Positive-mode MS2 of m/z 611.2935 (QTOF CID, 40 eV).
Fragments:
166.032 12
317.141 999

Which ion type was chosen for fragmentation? [2M+Na]+. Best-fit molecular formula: C14H22N4OS. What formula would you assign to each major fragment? 317.141 C14H22N4NaOS+. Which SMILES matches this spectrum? CC(C)c1nnc(SC2CCCCNC2=O)n1C1CC1.
